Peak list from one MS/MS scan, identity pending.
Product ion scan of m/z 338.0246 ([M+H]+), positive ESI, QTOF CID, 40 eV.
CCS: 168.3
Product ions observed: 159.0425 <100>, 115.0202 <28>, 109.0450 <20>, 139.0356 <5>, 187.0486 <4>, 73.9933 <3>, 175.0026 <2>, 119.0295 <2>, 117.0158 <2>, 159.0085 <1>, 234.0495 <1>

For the [M+H]+ case the neutral comes to 338.0246 - 1.0073 = 337.0173 Da.
99 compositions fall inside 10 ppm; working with C11H10F3N3O2S2 (+2.0 ppm; RDBE 7).
Candidate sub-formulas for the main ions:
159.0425 C8H6F3+, loss of C3H5N3O2S2
139.0356 C8H5F2+, loss of C3H6FN3O2S2
Structural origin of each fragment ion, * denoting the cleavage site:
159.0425 *c1cc(C(F)(F)F)ccc1C
Candidate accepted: O=S(=O)(Nc1nnc(C)s1)c1cc(C(F)(F)F)ccc1C, C11H10F3N3O2S2.
